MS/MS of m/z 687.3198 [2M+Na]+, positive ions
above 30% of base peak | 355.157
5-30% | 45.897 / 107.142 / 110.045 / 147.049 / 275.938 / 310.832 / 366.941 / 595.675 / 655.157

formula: C20H20N4O
instrument: Bruker timsTOF Pro 2
collision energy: 20 eV
ccs: 240.2
